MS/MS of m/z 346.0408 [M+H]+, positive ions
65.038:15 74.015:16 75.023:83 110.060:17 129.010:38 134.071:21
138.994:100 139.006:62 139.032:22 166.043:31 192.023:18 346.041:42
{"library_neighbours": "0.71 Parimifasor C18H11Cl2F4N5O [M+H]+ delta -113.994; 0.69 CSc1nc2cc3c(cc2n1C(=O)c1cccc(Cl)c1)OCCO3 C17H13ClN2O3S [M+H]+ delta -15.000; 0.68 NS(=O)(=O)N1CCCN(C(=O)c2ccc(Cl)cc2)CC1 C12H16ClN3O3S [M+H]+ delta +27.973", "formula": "C16H12ClN3O2S", "precursor_ion": "C16H13ClN3O2S+", "smiles": "Cc1ccn2c(=O)nc(SCC(=O)c3ccc(Cl)cc3)nc2c1", "instrument": "Orbitrap ID-X, MSn scans merged into one pseudo-MS2", "collision_energy": "NCE 20/30/40/60 merged"}
